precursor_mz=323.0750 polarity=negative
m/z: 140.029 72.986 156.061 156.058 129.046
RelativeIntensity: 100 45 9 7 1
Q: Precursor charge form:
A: [M-H]-
Q: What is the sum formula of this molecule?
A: C12H16N6OS2
Q: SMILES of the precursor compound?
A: CN(C)c1nc(CNC(=O)Nc2nnc(C3CC3)s2)cs1
Q: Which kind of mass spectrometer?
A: Bruker timsTOF Pro 2
Q: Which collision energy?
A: 40 eV
Q: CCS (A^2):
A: 186.9
